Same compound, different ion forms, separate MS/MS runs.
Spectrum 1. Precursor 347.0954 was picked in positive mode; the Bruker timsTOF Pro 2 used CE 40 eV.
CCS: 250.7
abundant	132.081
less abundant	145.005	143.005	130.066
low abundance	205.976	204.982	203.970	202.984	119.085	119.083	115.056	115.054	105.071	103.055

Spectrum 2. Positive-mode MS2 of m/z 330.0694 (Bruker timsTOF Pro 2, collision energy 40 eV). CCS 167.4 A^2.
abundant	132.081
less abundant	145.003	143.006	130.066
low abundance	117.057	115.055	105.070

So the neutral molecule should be 346.0881 from 347.0954 as [M+H]+; 346.0887 from 330.0694 as [M+H-NH3]+.
Question: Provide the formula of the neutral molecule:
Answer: C18H16ClFN2O2
Question: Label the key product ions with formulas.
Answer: from the [M+H-NH3]+ precursor, 143.006 C7H5ClF+; 132.081 C9H10N+; 130.066 C9H8N+; 117.057 C8H7N+; 115.055 C9H7+
Question: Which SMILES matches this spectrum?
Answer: NC(=O)C1Cc2ccccc2CN1C(=O)Cc1c(F)cccc1Cl
